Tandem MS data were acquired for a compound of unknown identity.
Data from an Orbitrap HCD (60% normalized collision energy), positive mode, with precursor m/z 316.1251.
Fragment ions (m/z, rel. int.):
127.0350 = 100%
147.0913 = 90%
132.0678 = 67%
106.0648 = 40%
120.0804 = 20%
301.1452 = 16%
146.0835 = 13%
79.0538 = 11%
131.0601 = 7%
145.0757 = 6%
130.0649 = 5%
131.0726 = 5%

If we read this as [M+H]+, the neutral should be 316.1251 - 1.0073 = 315.1178 Da.
Of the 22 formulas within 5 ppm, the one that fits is C17H15F2N3O (-1.6 ppm, RDBE 11).
Key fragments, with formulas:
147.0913 C9H11N2+, loss of C8H5F2NO
146.0835 C9H10N2+, loss of C8H6F2NO
145.0757 C9H9N2+, loss of C8H7F2NO
132.0678 C8H8N2+, loss of C9H8F2NO
131.0726 C9H9N+, loss of C8H7F2N2O
131.0601 C8H7N2+, loss of C9H9F2NO
130.0649 C9H8N+, loss of C8H8F2N2O
127.0350 C7H5F2+, loss of C10H11N3O
106.0648 C7H8N+, loss of C10H8F2N2O
Match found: C17H15F2N3O / Cn1cc(NC(=O)NCc2c(F)cccc2F)c2ccccc21
